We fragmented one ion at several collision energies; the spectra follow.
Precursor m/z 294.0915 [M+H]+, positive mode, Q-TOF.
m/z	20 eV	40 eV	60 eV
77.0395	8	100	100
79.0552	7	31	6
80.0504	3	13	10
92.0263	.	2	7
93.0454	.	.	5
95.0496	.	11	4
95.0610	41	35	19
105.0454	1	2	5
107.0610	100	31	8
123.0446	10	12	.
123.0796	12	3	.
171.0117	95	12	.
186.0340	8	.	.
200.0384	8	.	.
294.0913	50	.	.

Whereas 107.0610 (C6H7N2+) is the most intense fragment under gentle conditions, 77.0395 (C6H5+) prevails under harsh ones.
1. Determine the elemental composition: C13H15N3O3S
2. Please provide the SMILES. COc1ccccc1S(=O)(=O)N1CC(c2cc[nH]n2)C1
3. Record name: 3-[1-(2-methoxybenzenesulfonyl)azetidin-3-yl]-1H-pyrazole
